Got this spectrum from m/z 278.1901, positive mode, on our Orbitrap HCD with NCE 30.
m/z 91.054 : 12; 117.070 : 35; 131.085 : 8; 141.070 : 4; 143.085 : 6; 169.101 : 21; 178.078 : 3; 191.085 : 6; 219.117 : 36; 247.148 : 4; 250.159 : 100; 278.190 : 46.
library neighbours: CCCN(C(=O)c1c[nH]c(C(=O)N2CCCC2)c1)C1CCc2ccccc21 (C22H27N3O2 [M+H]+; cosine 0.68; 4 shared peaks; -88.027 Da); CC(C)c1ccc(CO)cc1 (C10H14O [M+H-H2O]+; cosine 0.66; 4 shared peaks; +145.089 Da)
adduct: [M+H]+
formula: C20H23N
fragments: 250.159 C18H20N+; 219.117 C17H15+; 169.101 C13H13+; 117.070 C9H9+; 91.054 C7H7+
class: Benzenoids > Anthracenes
smiles: CNCCCC12CCC(c3ccccc31)c1ccccc12
name: maprotiline
